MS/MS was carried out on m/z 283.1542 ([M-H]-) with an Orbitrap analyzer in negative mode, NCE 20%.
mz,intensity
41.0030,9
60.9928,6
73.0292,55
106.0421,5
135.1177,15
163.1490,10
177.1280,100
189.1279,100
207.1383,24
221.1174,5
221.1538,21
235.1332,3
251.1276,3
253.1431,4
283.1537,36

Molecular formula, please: C15H24O5. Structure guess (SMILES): CCCC=CC=CC(CCC(=O)OC)C(CO)C(=O)O.
